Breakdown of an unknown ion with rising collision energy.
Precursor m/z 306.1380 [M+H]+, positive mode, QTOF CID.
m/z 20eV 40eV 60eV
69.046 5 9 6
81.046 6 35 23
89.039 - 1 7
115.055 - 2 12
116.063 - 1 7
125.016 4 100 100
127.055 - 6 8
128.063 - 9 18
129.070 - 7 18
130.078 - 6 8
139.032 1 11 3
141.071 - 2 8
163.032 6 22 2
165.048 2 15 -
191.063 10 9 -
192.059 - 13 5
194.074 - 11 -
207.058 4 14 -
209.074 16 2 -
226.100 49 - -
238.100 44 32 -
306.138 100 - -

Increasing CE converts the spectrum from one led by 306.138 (C16H21ClN3O+) to one led by 125.016 (C7H6Cl+).
{"formula": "C16H20ClN3O", "smiles": "C1CC(CNCc2ncc[nH]2)(c2ccccc2Cl)CCO1", "name": "{[4-(2-chlorophenyl)oxan-4-yl]methyl}[(1H-imidazol-2-yl)methyl]amine"}
